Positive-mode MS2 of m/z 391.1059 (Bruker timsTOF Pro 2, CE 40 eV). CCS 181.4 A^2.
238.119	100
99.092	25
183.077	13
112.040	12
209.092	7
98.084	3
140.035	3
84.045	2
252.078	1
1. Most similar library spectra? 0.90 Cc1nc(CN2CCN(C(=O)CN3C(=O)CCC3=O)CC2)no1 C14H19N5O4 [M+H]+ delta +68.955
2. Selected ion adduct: [M+H]+
3. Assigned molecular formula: C15H17F3N4O3S
4. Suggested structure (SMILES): O=C(CN1C(=O)CCC1=O)N1CCN(Cc2nc(C(F)(F)F)cs2)CC1
